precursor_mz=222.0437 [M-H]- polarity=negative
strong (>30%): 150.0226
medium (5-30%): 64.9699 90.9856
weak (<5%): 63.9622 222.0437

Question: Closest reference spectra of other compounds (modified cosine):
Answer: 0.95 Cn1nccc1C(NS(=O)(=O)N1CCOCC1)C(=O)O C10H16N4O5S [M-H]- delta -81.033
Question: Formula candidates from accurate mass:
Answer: C9H10N3O2P (-0.4 ppm), C8H6FN5O2 (+1.9 ppm), C7H13NO5S (-2.1 ppm), C8H14FNOS2 (+4.0 ppm); 6 CHNOPSFCl formulas within 5 ppm
Question: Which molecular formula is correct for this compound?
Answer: C7H13NO5S
Question: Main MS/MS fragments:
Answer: 150.0226 C4H8NO3S-; 90.9856 C2H3O2S-; 64.9699 HO2S-; 63.9622 O2S-
Question: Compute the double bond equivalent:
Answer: 2
Question: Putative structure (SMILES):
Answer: O=C(O)CCS(=O)(=O)N1CCOCC1
Question: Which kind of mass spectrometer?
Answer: Orbitrap ID-X
Question: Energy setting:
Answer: NCE 20%
